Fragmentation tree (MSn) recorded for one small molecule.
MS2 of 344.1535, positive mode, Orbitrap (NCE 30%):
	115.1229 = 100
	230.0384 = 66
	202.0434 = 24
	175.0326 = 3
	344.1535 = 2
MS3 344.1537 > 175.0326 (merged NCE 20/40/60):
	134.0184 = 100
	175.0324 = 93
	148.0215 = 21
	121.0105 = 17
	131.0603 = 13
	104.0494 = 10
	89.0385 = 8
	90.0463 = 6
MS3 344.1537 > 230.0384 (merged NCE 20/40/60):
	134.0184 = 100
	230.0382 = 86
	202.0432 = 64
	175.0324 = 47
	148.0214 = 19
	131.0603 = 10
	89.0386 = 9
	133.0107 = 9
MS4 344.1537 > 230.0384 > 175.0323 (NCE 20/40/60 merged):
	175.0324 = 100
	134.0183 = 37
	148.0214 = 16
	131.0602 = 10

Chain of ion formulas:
C17H22N5OS+ -(C6H14N2)-> C11H8N3OS+ -(C2HNO)-> C9H7N2S+
{"adduct": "[M+H]+", "formula": "C17H21N5OS", "smiles": "C1CN(CC)CCN1C(c1ccccc1)c1sc2ncnn2c1O"}
